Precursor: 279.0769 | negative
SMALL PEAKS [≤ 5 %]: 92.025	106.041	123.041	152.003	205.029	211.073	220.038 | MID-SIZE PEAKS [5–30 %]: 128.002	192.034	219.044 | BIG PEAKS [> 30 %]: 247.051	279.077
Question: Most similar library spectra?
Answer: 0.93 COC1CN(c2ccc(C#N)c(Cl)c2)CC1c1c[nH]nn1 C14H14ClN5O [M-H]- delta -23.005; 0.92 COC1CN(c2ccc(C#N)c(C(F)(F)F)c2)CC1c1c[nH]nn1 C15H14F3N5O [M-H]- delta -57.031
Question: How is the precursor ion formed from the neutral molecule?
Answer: [M-H]-
Question: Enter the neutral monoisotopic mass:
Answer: 280.0839
Question: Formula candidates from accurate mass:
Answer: C11H13ClN6O (+0.9 ppm), C13H19ClF2S (-8.0 ppm), C6H15F3N4O3S (+8.9 ppm); 34 CHNOPSFCl formulas within 10 ppm
Question: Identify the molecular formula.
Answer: C11H13ClN6O
Question: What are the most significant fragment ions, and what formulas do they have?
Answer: 247.051 C10H8ClN6-; 192.034 C9H7ClN3-; 128.002 C4H3ClN3-
Question: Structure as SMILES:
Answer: COC1CN(c2ncc(Cl)cn2)CC1c1c[nH]nn1
Question: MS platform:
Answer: Bruker timsTOF Pro 2
Question: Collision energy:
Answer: stepped 20/40/60 eV
Question: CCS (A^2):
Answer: 167.9
